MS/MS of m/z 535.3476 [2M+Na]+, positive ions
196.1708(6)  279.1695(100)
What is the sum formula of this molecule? C13H24N2O3
What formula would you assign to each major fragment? 196.1708 C12H22NO+
Notes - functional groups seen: amide; carbamate
Putative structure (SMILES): CC1CC(C(=O)NCCOC(N)=O)CC(C)(C)C1
MS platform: Bruker timsTOF Pro 2
Energy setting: 20/40/60 eV combined
Collision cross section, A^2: 233.6
